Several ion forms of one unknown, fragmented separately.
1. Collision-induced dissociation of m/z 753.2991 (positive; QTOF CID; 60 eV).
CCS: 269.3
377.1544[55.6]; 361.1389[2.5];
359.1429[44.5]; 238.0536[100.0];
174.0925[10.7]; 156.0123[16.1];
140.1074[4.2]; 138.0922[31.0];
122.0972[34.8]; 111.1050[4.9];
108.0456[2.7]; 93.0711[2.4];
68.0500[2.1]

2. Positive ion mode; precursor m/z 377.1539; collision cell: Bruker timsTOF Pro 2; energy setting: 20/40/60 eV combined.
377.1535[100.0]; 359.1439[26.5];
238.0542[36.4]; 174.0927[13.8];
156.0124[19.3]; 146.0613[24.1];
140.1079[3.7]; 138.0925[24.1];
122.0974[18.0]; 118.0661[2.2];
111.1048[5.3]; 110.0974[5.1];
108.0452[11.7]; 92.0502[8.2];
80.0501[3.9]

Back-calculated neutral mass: 376.1459 from 753.2991 as [2M+H]+; 376.1466 from 377.1539 as [M+H]+.
FORMULA: C19H24N2O4S
FRAGMENTS: from the [2M+H]+ precursor, 238.0536 C11H12NO3S+; 174.0925 C11H12NO+; 156.0123 C6H6NO2S+; 138.0922 C8H12NO+; 122.0972 C8H12N+
SMILES: O=C(Nc1ccc(S(=O)(=O)N2CC3CC4CC3C2C4O)cc1)C1CCC1
